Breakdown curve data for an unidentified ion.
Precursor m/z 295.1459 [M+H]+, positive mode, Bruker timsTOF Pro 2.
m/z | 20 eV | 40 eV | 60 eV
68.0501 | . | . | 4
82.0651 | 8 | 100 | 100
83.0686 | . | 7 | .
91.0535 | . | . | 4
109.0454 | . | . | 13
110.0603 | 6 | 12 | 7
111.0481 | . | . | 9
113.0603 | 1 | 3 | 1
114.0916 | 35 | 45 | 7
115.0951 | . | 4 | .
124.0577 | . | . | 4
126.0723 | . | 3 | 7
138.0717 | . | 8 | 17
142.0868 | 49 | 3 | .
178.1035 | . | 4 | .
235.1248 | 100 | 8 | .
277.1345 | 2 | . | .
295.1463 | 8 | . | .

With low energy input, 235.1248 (C13H16FN2O+) is the prominent product ion; with high energy input, 82.0651 (C5H8N+) is.
Fragments: 235.1248 C13H16FN2O+; 142.0868 C7H12NO2+; 138.0717 C8H9FN+; 114.0916 C6H12NO+; 110.0603 C6H8NO+; 109.0454 C7H6F+; 82.0651 C5H8N+
Formula: C15H19FN2O3
Name: methyl 1-({[(3-fluoro-4-methylphenyl)carbamoyl]methyl}amino)cyclobutane-1-carboxylate
Smiles: COC(=O)C1(NCC(=O)Nc2ccc(C)c(F)c2)CCC1
